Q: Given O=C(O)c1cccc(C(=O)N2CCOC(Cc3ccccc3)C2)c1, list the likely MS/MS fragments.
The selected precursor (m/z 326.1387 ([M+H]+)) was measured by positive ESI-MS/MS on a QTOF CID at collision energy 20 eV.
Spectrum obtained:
>30%: 149.0240,193.0501,326.1394. 5-30%: 117.0704,222.0768. <5%: 160.1126,308.1279.
Ion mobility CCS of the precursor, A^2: 173.1
